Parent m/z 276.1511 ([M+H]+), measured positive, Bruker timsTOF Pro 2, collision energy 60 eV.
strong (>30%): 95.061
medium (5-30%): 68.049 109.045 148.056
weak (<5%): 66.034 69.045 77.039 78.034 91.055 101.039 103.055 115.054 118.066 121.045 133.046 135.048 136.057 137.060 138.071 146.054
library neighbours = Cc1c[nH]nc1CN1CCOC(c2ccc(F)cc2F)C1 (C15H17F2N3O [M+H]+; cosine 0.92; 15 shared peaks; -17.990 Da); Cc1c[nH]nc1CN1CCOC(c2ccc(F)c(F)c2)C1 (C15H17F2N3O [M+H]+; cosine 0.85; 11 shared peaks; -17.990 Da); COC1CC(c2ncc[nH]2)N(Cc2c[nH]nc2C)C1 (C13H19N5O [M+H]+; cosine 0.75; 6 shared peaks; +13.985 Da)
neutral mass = 275.1434
candidate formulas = C15H18FN3O (+1.6 ppm), C12H19F2N3O2 (-2.6 ppm), C10H18F5N3 (+6.3 ppm); 12 CHNOPSFCl formulas within 10 ppm
formula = C15H18FN3O
fragments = 109.045 C7H6F+, 95.061 C5H7N2+, 68.049 C4H6N+
diagnostic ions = 109.045 = fluorobenzyl, 91.055 = benzyl/tropylium
smiles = Cc1c[nH]nc1CN1CCOC(c2cccc(F)c2)C1
